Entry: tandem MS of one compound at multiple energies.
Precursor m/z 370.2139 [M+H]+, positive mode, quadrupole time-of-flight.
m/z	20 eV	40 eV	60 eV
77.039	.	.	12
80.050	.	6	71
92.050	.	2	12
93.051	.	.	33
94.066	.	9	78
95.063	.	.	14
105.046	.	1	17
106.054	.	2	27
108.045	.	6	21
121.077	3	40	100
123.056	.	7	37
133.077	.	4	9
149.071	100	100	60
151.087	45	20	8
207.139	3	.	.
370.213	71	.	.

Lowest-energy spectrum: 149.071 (C8H9N2O+) on top. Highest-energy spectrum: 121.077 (C7H9N2+) on top.
formula	C21H27N3O3
name	2-(3-cyclopropyl-1-methyl-1H-pyrazole-4-carbonyl)-6,7-diethoxy-1,2,3,4-tetrahydroisoquinoline
smiles	CCOc1cc2c(cc1OCC)CN(C(=O)c1cn(C)nc1C1CC1)CC2
